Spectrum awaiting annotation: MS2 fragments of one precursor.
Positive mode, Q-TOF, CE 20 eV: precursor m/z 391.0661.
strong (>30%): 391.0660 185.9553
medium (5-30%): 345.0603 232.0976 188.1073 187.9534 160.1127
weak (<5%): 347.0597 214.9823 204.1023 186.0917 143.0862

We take [M+H]+, so the intact neutral weighs 391.0661 - 1.0073 = 390.0588 Da.
The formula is C18H19BrN2O3 (+2.4 ppm, RDBE 10).
Major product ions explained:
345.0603 C17H18BrN2O+, loss of formic acid (or H2O + CO) (CH2O2)
232.0976 C13H14NO3+, loss of C5H6BrN
188.1073 C12H14NO+, loss of C6H6BrNO2
185.9553 C6H5BrNO+, loss of C12H15NO2
160.1127 C11H14N+, loss of C7H6BrNO3
Candidate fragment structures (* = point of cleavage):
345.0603 *C1(c2ccccc2)CCN(C(=O)c2cc(Br)cn2C)CC1
232.0976 *C(=O)N1CCC(C(=O)O)(c2ccccc2)CC1
185.9553 *C(=O)c1cc(Br)cn1C
160.1127 *N1CCC(*)(c2ccccc2)CC1
Verdict: 1-(4-bromo-1-methyl-1H-pyrrole-2-carbonyl)-4-phenylpiperidine-4-carboxylic acid, formula C18H19BrN2O3, SMILES Cn1cc(Br)cc1C(=O)N1CCC(C(=O)O)(c2ccccc2)CC1.
Other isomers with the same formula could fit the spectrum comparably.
